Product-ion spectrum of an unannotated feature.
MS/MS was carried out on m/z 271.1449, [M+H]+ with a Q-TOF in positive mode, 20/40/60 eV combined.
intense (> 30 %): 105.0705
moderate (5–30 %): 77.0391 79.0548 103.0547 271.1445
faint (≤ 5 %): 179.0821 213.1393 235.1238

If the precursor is [M+H]+, then M = 271.1449 - 1.0073 = 270.1376 Da.
19 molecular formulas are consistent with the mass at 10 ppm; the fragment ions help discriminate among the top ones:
C13H19FN2O3 -1.3 ppm, 96%
C16H18N2O2 +2.9 ppm, 98%
C11H19ClN6 +6.1 ppm, 96%
C9H15FN8O +8.7 ppm, 96%
C13H22N2O2S -9.5 ppm, 96%
Spectrum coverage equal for C16H18N2O2 and C11H19ClN6. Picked C16H18N2O2, +2.9 ppm, RDBE 9.
Fragment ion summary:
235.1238 C16H15N2+, loss of two waters (H4O2)
105.0705 C8H9+, loss of C8H10N2O2
103.0547 C8H7+, loss of C8H12N2O2
79.0548 C6H7+, loss of C10H12N2O2
77.0391 C6H5+, loss of C10H14N2O2; phenyl
Bond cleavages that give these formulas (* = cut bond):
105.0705 *Cc1ccccc1C
103.0547 *Cc1ccccc1C
The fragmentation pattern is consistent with Cc1ccccc1CNc1ccccc1NC(=O)CO, formula C16H18N2O2.
